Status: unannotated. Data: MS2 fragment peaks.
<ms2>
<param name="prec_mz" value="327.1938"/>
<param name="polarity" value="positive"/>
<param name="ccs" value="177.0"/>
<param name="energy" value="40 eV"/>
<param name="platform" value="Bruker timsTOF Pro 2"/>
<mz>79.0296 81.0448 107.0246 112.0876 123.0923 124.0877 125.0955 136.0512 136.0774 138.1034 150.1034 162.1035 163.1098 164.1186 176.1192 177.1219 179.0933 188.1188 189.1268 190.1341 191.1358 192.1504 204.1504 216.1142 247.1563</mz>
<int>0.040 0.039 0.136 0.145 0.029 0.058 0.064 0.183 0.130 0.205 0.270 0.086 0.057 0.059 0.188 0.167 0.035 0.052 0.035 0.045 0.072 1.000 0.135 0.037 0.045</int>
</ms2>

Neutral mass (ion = [M+H]+): 327.1938 - 1.0073 = 326.1865 Da.
Formula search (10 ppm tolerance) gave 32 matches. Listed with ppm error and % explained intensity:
C14H23FN6O2 -0.4 ppm, 90%
C15H27N4O2P -2.0 ppm, 86%
C17H22N6O +3.1 ppm, 87%
C14H26N6OS -7.2 ppm, 86%
Result: C17H22N6O (+3.1 ppm, RDBE 10). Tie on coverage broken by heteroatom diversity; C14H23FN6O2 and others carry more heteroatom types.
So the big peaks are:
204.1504 C12H18N3+, loss of C5H5N3O
192.1504 C11H18N3+, loss of C6H5N3O
176.1192 C10H14N3+, loss of C7H9N3O
150.1034 C8H12N3+, loss of C9H11N3O
138.1034 C7H12N3+, loss of C10H11N3O
136.0774 C8H10NO+, loss of C9H13N5
136.0512 C6H6N3O+, loss of C11H17N3
112.0876 C5H10N3+, loss of C12H13N3O
107.0246 C5H3N2O+, loss of C12H20N4
Parts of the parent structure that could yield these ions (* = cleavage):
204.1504 *CC(c1nc(C(C)C)n[nH]1)C(C*)C1CC1
176.1192 *C(c1nc(C(C)C)n[nH]1)C(*)C1CC1
138.1034 *CC(*)c1nc(C(C)C)n[nH]1
136.0774 *C(=O)N1CC(*)C(C2CC2)C1
Identity: 3-[(3R,4R)-3-cyclopropyl-4-[3-(propan-2-yl)-1H-1,2,4-triazol-5-yl]pyrrolidine-1-carbonyl]pyridazine, C17H22N6O, structure CC(C)c1n[nH]c(C2CN(C(=O)c3cccnn3)CC2C2CC2)n1.
